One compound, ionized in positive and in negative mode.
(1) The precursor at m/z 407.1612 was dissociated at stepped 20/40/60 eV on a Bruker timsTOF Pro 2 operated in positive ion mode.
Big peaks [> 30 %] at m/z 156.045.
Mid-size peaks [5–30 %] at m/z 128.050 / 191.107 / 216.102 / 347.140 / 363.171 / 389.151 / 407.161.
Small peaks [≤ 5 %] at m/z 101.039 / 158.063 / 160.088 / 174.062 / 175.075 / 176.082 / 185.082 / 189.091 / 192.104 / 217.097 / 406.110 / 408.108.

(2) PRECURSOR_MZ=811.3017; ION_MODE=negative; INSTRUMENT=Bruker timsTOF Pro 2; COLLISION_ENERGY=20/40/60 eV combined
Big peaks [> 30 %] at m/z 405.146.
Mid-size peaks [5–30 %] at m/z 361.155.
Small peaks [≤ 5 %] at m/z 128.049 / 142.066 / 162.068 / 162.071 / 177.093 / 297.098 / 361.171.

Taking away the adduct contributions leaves 406.1539 from 407.1612 as [M+H]+; 406.1545 from 811.3017 as [2M-H]-.
{"formula": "C23H22N2O5", "fragments": "from the [2M-H]- precursor, 405.146 C23H21N2O5-; 361.155 C22H21N2O3-; 177.093 C11H13O2-", "smiles": "COc1cc2c(cc1OC)C(CC(=O)O)N(C(=O)c1cccc3cccnc13)CC2", "name": "2-[6,7-dimethoxy-2-(quinoline-8-carbonyl)-1,2,3,4-tetrahydroisoquinolin-1-yl]acetic acid"}
